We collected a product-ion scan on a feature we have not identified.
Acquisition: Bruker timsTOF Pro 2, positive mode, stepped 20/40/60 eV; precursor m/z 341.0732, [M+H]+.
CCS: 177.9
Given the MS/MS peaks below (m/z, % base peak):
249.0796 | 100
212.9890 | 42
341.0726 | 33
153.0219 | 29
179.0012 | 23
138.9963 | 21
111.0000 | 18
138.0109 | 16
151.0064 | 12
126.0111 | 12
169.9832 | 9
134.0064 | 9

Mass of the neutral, [M+H]+ basis: 341.0732 - 1.0073 = 340.0659 Da
Exam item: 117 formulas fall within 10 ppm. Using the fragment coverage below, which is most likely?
C13H16N4O3S2 -1.3 ppm, 100%
C10H14F2N4O5S +1.8 ppm, 100%
C11H10F2N8OS -2.1 ppm, 100%
C12H11F2N6O2P +3.0 ppm, 100%
C15H17ClN2O3S +3.2 ppm, 100%
Candidates C15H17ClN2O3S and C13H16N4O3S2 share identical fragment coverage; final call C15H17ClN2O3S (+3.2 ppm, RDBE 8).
Subformula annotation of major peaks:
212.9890 C8H6ClN2OS+, loss of C7H12O2
179.0012 C8H4ClN2O+, loss of C7H14O2S
153.0219 C7H6ClN2+, loss of C8H12O3S
151.0064 C7H4ClN2+, loss of C8H14O3S
138.9963 C5H3N2OS+, loss of C10H15ClO2
111.0000 C6H4Cl+, loss of C9H14N2O3S
Annotation: CCCCC(Sc1nnc(-c2ccccc2Cl)o1)C(=O)OC, C15H17ClN2O3S
